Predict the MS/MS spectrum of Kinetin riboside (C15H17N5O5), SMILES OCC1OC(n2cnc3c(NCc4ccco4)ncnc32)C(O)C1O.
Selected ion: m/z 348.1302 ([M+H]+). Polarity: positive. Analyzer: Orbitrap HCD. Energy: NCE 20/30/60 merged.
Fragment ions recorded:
53.038 5 C4H5+
57.033 3 C3H5O+
81.033 93 C5H5O+
136.062 5 C5H6N5+
148.062 29 C6H6N5+
188.093 3 C9H10N5+
216.088 100 C10H10N5O+
348.131 7 C15H18N5O5+
